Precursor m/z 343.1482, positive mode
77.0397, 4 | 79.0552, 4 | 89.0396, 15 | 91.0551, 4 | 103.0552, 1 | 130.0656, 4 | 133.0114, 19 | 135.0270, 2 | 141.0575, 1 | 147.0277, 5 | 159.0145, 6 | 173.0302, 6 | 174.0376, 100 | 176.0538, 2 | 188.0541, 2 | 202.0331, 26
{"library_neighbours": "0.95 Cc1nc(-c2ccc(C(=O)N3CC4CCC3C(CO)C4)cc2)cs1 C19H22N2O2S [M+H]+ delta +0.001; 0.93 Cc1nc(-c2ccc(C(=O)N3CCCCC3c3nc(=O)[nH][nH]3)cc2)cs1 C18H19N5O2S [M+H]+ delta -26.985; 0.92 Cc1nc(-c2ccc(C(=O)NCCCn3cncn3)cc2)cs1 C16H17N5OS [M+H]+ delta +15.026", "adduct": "[M+H]+", "formula": "C19H22N2O2S", "smiles": "Cc1nc(-c2ccc(C(=O)N3CCC(O)CC34CCC4)cc2)cs1", "name": "5-[4-(2-methyl-1,3-thiazol-4-yl)benzoyl]-5-azaspiro[3.5]nonan-8-ol", "instrument": "Bruker timsTOF Pro 2", "collision_energy": "60 eV", "ccs": "186.8"}
